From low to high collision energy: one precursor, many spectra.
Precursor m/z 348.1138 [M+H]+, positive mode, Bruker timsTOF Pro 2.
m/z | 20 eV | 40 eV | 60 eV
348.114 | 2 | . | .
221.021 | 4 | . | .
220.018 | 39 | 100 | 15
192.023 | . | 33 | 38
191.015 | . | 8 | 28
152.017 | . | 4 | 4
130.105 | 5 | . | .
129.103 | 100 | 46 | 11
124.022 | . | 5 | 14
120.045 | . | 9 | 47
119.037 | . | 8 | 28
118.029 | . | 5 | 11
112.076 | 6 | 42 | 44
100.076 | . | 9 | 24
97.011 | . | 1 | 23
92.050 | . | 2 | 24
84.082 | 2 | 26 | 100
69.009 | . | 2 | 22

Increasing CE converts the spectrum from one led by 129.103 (C6H13N2O+) to one led by 84.082 (C5H10N+).
- Identify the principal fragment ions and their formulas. 220.018 C9H6N3O2S+, 192.023 C8H6N3OS+, 129.103 C6H13N2O+, 120.045 C7H6NO+, 118.029 C7H4NO+, 112.076 C6H10NO+, 100.076 C5H10NO+, 92.050 C6H6N+
- what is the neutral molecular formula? C15H17N5O3S
- Write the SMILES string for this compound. O=C(Nc1nnc(C=Cc2ccco2)s1)N1CCCC(C(N)=O)C1
